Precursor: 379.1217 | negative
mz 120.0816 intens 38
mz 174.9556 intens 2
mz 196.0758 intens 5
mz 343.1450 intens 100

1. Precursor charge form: [M+Cl]-
2. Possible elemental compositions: C22H20N2O2 (-0.5 ppm), C11H25FN4O5S (-1.9 ppm), C9H19F3N8O3 (-2.7 ppm); 31 CHNOPSFCl formulas within 5 ppm
3. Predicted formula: C22H20N2O2
4. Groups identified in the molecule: amide; benzene ring
5. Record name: 2-benzamido-N-(2,6-dimethylphenyl)benzamide
6. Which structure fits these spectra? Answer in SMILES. Cc1cccc(C)c1NC(=O)c1ccccc1NC(=O)c1ccccc1
7. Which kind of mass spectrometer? Orbitrap ID-X, MSn scans merged into one pseudo-MS2
8. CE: merged NCE 15/20/40/60
